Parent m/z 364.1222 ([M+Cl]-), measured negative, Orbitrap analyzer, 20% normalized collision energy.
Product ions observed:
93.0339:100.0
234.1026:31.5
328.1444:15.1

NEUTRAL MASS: 329.1528
CANDIDATE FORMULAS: C21H19N3O (0.0 ppm), C11H25F2N5S2 (+2.6 ppm), C9H22F2N7O2P (-3.9 ppm); 21 CHNOPSFCl formulas within 5 ppm
FORMULA: C21H19N3O
GROUPS: aniline nitrogen; benzene ring; imidazole
SMILES: c1ccc(Nc2nc3ccccc3n2CCOc2ccccc2)cc1
